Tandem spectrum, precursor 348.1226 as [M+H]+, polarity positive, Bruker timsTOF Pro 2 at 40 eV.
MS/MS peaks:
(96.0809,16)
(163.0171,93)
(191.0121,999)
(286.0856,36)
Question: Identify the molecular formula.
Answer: C16H17F4NO3
Question: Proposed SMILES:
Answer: Fc1cc(C(=O)N2CCCC(CC(=O)O)CC2)cc(C(F)(F)F)c1
